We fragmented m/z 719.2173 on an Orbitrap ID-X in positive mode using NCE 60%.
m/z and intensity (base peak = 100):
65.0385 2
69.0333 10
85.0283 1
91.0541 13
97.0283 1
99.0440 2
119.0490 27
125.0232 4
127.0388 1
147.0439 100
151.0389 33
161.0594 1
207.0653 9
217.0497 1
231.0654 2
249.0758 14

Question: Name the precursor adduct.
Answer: [M+H]+
Question: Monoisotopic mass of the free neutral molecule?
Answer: 718.2109
Question: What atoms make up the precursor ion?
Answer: C34H39O17+
Question: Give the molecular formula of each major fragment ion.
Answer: 249.0758 C13H13O5+, 207.0653 C11H11O4+, 151.0389 C8H7O3+, 147.0439 C9H7O2+, 125.0232 C6H5O3+, 119.0490 C8H7O+, 91.0541 C7H7+, 69.0333 C4H5O+
Question: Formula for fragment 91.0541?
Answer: C7H7+
Question: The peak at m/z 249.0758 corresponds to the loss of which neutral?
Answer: C21H26O12
Question: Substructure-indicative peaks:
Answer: 147.0439 = coumaroyl acylium; 91.0541 = benzyl/tropylium
Question: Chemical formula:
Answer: C34H38O17
Question: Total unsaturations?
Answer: 16
Question: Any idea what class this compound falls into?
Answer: Organic oxygen compounds > Organooxygen compounds
Question: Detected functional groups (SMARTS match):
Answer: ester; phenol; alcohol; methoxy; glycoside; benzene ring
Question: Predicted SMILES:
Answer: c1c(OC2OC(CO)C(O)C(O)C2O)cc(OC2OC(CO)C(O)C(O)C2OC(=O)C=Cc2ccc(O)cc2)c(-c2cc(OC)cc(=O)o2)c1C
Question: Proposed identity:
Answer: Aloenin B
